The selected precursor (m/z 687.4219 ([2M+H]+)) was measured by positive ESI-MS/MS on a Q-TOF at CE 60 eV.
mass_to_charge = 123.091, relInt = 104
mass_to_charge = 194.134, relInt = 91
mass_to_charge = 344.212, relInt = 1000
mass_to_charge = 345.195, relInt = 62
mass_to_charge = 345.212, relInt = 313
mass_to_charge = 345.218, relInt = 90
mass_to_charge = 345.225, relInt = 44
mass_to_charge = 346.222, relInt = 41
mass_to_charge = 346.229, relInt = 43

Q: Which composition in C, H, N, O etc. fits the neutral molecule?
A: C20H26FN3O
Q: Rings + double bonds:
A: 9
Q: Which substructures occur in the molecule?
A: amide, benzene ring, piperidine, pyrazole, aryl fluoride
Q: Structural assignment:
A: Cc1nn(C)c(C)c1CC(=O)N1CCC(Cc2ccc(F)cc2)CC1
